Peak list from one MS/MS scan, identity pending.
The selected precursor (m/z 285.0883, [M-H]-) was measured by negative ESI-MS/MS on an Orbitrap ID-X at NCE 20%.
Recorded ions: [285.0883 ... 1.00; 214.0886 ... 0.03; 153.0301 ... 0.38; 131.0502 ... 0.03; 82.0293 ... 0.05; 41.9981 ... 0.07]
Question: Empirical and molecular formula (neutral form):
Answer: C15H14N2O4
Question: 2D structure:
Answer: O=C1NC(=O)CCC1NC(=O)c1cc2cc(C)ccc2o1
